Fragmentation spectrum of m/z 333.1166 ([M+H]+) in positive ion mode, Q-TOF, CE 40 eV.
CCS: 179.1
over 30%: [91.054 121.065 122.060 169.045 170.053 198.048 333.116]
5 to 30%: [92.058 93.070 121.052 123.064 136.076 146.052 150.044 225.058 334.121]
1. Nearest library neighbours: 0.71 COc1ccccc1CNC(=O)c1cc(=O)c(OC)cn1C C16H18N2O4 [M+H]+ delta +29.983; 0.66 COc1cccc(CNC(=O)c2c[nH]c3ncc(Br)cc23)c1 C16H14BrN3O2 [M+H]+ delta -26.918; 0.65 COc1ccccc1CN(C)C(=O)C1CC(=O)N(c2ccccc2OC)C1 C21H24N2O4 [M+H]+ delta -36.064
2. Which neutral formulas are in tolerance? C16H14F2N4O2 (+2.5 ppm), C10H16F4N4O4 (-4.3 ppm), C19H13FN4O (+6.0 ppm); 73 CHNOPSFCl formulas within 10 ppm
3. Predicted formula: C16H14F2N4O2
4. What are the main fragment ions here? 198.048 C8H6F2N3O+; 170.053 C7H6F2N3+; 122.060 C7H8NO+; 121.065 C8H9O+; 91.054 C7H7+
5. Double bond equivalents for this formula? 11
6. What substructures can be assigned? amide, methoxy, benzene ring, pyridine
7. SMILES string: COc1ccccc1CNC(=O)c1ccc2nnc(C(F)F)n2c1
